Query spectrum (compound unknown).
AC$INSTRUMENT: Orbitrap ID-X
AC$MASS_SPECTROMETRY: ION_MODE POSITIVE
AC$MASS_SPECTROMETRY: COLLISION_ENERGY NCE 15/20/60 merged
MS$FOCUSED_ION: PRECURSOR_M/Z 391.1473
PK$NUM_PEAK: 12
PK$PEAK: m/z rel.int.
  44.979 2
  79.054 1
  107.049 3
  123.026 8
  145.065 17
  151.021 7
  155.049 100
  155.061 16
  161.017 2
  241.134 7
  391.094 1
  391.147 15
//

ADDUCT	[M+H]+
FORMULA	C23H22N2O2S
SMILES	O=C(c1cccc2ccccc12)N1CCN(C(=O)C2CC2c2cccs2)CC1
